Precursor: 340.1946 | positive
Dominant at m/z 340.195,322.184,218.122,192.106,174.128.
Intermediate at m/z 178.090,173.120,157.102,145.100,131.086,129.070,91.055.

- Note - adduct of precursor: [M+H]+
- Deduce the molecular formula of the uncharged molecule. C18H29NO3S
- Which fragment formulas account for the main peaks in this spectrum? 322.184 C18H28NO2S+; 218.122 C10H20NO2S+; 192.106 C8H18NO2S+; 174.128 C12H16N+; 173.120 C12H15N+; 145.100 C11H13+; 131.086 C10H11+; 129.070 C10H9+
- Determine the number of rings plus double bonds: 5
- Functional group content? alcohol; sulfonamide; benzene ring; piperidine
- Structure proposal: S(=O)(=O)(CCC(C)(C)C)N1CCC(c2ccccc2)C(CO)C1
- Compound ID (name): [(3R,4R)-1-(3,3-dimethylbutanesulfonyl)-4-phenylpiperidin-3-yl]methanol
- Instrument: Bruker timsTOF Pro 2
- Energy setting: 20/40/60 eV combined
- CCS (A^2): 184.7
